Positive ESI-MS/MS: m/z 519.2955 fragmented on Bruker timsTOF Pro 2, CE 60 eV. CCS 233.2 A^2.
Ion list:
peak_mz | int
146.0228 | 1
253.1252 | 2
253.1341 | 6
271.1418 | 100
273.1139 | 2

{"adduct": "[2M+Na]+", "neutral_mass": "248.1525", "formula": "C14H20N2O2", "fragments": "271.1418 C14H20N2NaO2+", "smiles": "c1ccc(C(=O)NCC2(O)CCCCCC2)nc1", "name": "N-[(1-hydroxycycloheptyl)methyl]pyridine-2-carboxamide"}
